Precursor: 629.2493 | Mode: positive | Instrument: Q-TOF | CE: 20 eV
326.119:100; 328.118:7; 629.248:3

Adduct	[2M+Na]+
Formula	C17H21NO2S
Fragments	326.119 C17H21NNaO2S+
